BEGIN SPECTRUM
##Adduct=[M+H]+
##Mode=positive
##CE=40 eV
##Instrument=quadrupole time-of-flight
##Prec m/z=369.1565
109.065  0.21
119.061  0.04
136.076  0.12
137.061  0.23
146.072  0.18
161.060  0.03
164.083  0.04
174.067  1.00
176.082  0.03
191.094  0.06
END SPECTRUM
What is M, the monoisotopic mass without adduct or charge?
368.1485
Which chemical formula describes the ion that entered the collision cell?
C19H21N4O4+
Can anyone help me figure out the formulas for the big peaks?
174.067 C9H8N3O+, 137.061 C8H9O2+, 109.065 C7H9O+
Which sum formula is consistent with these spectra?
C19H20N4O4
Degree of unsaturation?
12
What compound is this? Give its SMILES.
COc1cccc(C(CC(=O)O)NC(=O)c2cnc3cc(C)nn3c2C)c1
